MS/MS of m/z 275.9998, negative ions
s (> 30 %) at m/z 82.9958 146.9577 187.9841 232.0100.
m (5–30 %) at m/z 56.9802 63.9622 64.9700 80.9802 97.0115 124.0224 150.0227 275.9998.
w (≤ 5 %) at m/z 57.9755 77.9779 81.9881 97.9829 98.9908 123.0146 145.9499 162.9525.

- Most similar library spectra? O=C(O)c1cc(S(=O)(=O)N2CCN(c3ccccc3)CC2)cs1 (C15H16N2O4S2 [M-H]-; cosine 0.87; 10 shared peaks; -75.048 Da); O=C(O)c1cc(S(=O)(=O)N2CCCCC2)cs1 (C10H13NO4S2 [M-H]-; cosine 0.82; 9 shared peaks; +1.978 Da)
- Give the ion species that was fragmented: [M-H]-
- Write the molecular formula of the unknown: C9H11NO5S2
- Interpreted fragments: 232.0100 C8H10NO3S2-; 187.9841 C6H6NO2S2-; 146.9577 C4H3O2S2-; 82.9958 C4H3S-; 63.9622 O2S-
- What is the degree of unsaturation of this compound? 5
- Moieties: carboxylic acid, sulfonamide, morpholine, thiophene
- Propose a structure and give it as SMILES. O=C(O)c1cc(S(=O)(=O)N2CCOCC2)cs1
- MS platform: Orbitrap ID-X, MSn scans merged into one pseudo-MS2
- Energy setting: stepped or merged NCE 15/20/40/60
